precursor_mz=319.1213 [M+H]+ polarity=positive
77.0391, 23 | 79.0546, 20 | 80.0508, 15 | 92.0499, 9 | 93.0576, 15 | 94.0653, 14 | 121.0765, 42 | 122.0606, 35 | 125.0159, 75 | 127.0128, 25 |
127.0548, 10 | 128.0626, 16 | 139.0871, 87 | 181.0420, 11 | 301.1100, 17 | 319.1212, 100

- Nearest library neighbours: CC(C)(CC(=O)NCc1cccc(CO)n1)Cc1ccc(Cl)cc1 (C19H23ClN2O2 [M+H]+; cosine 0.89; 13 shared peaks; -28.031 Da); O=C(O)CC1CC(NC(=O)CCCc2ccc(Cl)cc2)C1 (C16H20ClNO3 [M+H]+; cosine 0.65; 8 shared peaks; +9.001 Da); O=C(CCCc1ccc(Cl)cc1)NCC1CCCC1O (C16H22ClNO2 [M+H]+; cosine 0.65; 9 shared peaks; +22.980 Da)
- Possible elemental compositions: C9H21Cl2FN6O (+0.7 ppm), C17H19ClN2O2 (+1.6 ppm), C12H24F2O3S2 (+1.7 ppm), C14H19FO7 (+8.0 ppm); 59 CHNOPSFCl formulas within 10 ppm
- Which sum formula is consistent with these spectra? C17H19ClN2O2
- Fragment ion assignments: 139.0871 C7H11N2O+; 125.0159 C7H6Cl+; 122.0606 C7H8NO+; 121.0765 C7H9N2+; 77.0391 C6H5+
- What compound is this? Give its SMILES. O=C(CCCc1ccc(Cl)cc1)NCc1cccc(CO)n1
- Instrument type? Bruker timsTOF Pro 2
- Collision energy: 20/40/60 eV combined
- CCS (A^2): 165.2
